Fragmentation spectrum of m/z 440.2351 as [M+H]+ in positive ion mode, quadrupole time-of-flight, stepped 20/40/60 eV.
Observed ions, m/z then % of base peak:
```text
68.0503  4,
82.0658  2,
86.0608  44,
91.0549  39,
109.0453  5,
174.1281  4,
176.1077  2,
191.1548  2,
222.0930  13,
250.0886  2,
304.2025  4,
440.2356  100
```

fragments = 222.0930 C12H13FNO2+; 174.1281 C12H16N+; 109.0453 C7H6F+; 86.0608 C4H8NO+; 68.0503 C4H6N+
diagnostic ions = 109.0453 = fluorobenzyl
formula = C25H30FN3O3
rdbe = 12
smiles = CC1CC(NC(=O)C2CC(O)CN2C(=O)Cc2ccccc2F)CN1Cc1ccccc1
name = N-(1-benzyl-5-methylpyrrolidin-3-yl)-1-[2-(2-fluorophenyl)acetyl]-4-hydroxypyrrolidine-2-carboxamide
